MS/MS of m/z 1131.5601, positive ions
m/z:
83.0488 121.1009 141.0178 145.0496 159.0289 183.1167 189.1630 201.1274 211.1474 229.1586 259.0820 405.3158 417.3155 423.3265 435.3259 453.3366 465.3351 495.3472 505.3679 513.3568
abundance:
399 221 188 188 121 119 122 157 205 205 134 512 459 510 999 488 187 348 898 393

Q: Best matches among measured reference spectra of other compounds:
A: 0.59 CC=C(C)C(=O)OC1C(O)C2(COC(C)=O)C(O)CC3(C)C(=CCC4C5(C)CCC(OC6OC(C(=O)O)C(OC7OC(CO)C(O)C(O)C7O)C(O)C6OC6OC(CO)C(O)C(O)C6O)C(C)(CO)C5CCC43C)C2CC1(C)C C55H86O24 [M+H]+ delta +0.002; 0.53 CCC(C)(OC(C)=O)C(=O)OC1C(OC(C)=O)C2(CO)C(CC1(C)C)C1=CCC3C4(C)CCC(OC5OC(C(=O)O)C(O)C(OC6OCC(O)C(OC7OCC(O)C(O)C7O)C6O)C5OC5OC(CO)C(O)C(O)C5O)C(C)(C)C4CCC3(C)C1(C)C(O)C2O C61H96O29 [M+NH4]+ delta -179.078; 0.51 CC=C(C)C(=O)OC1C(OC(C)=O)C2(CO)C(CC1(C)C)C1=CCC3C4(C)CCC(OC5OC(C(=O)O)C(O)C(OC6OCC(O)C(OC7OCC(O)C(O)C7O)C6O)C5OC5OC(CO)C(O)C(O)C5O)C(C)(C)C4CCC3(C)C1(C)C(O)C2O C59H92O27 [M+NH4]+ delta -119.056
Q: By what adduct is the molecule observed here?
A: [M+H]+
Q: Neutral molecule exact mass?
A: 1130.5509
Q: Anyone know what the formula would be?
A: C55H86O24
Q: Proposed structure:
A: CC=C(C)C(=O)OC1C(OC(C)=O)C2(CO)C(O)CC3(C)C(=CCC4C5(C)CCC(OC6OC(C(=O)O)C(OC7OC(CO)C(O)C(O)C7O)C(O)C6OC6OC(CO)C(O)C(O)C6O)C(C)(CO)C5CCC43C)C2CC1(C)C
Q: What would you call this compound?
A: beta-Escin
Q: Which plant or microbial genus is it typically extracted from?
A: Aesculus
Q: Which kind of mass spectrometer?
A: Orbitrap ID-X
Q: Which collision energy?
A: NCE 20%
